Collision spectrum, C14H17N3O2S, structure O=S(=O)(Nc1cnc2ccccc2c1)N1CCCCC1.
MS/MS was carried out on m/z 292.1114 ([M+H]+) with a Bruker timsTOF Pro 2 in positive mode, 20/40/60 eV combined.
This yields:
mz=86.0977 | ab=40 | label=C5H12N+
mz=89.0397 | ab=11
mz=115.0424 | ab=2
mz=116.0506 | ab=48
mz=132.0453 | ab=3
mz=142.0537 | ab=23 | label=C9H6N2+
mz=143.0612 | ab=79 | label=C9H7N2+
mz=207.0234 | ab=100 | label=C9H7N2O2S+
mz=292.1120 | ab=15 | label=C14H18N3O2S+
